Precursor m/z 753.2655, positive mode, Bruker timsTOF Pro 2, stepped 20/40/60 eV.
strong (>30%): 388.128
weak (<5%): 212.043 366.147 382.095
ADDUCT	[2M+Na]+
FORMULA	C20H19N3O4
SMILES	COC(=O)CC(NC(=O)c1cnc2ccccn2c1=O)c1ccc(C)cc1
